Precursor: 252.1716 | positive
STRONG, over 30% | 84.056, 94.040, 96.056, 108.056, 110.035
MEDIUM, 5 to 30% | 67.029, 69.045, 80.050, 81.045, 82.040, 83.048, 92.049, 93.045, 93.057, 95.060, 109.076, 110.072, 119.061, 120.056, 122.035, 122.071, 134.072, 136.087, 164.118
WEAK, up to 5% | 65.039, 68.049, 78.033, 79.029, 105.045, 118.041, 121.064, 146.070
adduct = [M+H]+
formula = C13H21N3O2
groups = amide; alcohol; pyrazole
smiles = CC(C)CCn1ccc(NC(=O)C2(O)CCC2)n1
instrument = Bruker timsTOF Pro 2
collision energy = 60 eV
ccs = 163.7
